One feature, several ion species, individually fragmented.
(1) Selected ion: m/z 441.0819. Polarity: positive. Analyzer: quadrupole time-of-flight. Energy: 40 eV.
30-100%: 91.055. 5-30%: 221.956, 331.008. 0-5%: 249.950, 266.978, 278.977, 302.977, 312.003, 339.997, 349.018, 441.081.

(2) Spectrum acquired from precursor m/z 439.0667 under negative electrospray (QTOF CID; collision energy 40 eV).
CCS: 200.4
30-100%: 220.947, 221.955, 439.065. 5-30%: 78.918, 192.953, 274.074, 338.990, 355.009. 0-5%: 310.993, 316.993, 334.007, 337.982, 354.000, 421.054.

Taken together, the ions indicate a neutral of 440.0746 from 441.0819 as [M+H]+, 440.0740 from 439.0667 as [M-H]-.
{"formula": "C22H21BrN2O3", "fragments": "from the [M-H]- precursor, 355.009 C17H12BrN2O2-, 338.990 C17H10BrNO2-, 221.955 C9H5BrNO-, 220.947 C9H4BrNO-, 78.918 Br-", "smiles": "O=C(c1cc(=O)c2cc(Br)ccc2[nH]1)N(Cc1ccccc1)CC1CCCO1"}
